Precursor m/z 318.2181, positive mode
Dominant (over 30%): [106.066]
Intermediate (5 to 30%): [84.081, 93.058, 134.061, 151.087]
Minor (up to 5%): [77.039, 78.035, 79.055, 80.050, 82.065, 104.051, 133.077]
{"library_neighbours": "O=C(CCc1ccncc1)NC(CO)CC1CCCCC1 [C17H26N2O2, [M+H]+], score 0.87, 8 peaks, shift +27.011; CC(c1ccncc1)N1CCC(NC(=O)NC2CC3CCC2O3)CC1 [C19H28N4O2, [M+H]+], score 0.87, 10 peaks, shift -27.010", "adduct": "[M+H]+", "formula": "C18H27N3O2", "fragments": "151.087 C8H11N2O+; 134.061 C8H8NO+; 106.066 C7H8N+; 93.058 C6H7N+; 84.081 C5H10N+; 78.035 C5H4N+; 77.039 C6H5+", "rdbe": "7", "smiles": "CC(C)CC(=O)N1CCC(NC(=O)CCc2ccncc2)CC1", "name": "N-[1-(3-methylbutanoyl)piperidin-4-yl]-3-(pyridin-4-yl)propanamide", "instrument": "Bruker timsTOF Pro 2", "collision_energy": "60 eV", "ccs": "174.0"}
